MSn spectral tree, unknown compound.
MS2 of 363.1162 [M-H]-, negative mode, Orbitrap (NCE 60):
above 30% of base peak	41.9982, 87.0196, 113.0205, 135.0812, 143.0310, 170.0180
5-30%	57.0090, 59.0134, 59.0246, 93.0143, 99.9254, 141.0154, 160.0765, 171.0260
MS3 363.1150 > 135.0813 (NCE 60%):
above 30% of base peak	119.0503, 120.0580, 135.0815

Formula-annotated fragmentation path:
C18H17F2N2O4- -(C9H6F2N2O3)-> C9H11O-
FORMULA	C18H18F2N2O4
SMILES	C(=O)(NNC(=O)C(O)c1cc(F)cc(F)c1)c1ccc(O)c(C)c1CC
